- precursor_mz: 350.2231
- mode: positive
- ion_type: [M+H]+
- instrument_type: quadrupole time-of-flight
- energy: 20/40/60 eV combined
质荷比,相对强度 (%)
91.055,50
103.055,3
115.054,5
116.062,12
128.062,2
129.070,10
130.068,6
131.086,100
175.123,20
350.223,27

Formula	C22H27N3O
Smiles	C1(C(NC(=O)CN2CCC(Cc3ccncc3)C2)c2ccccc2)CC1
